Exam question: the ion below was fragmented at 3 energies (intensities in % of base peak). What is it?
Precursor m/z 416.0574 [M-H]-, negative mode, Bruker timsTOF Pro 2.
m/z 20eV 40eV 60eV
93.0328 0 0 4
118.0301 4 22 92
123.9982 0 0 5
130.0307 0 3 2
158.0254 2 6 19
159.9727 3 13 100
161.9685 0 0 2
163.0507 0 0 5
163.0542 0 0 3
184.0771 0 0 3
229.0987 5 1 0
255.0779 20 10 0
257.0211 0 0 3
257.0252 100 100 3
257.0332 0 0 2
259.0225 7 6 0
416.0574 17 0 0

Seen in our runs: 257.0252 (C11H11Cl2N2O-) tops the low-energy scan, 159.9727 (C6H4Cl2N-) tops the high-energy scan.
fragments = 257.0252 C11H11Cl2N2O-, 255.0779 C14H11N2O3-, 159.9727 C6H4Cl2N-, 118.0301 C7H4NO-
formula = C20H17Cl2N3O3
smiles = O=C(Nc1ccc(Cl)cc1Cl)C1CCCN1C(=O)Cc1noc2ccccc12
name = 1-[2-(1,2-benzoxazol-3-yl)acetyl]-N-(2,4-dichlorophenyl)pyrrolidine-2-carboxamide
